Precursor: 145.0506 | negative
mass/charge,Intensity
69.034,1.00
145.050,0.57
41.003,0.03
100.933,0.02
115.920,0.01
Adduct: [M-H]-
Formula: C6H10O4
Groups: carboxylic acid, alcohol
Smiles: O=C(O)C1(O)CCOCC1
Name: 4-hydroxyoxane-4-carboxylic acid
Instrument: Orbitrap ID-X
Collision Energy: NCE 30
